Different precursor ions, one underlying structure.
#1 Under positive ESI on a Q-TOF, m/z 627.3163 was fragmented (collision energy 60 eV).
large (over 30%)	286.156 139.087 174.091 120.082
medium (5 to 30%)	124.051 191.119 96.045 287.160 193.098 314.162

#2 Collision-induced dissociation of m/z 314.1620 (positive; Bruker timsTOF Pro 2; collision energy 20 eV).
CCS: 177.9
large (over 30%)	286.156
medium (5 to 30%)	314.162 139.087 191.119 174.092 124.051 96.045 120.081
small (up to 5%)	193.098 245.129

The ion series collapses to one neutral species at 313.1545 from 627.3163 as [2M+H]+; 313.1547 from 314.1620 as [M+H]+.
FORMULA: C16H19N5O2
FRAGMENTS: from the [2M+H]+ precursor, 191.119 C11H15N2O+; 174.091 C11H12NO+; 139.087 C7H11N2O+; 124.051 C5H6N3O+; 120.082 C8H10N+
SMILES: CC1CC(NC(=O)Cc2cnnn2C)C(=O)N1c1ccccc1
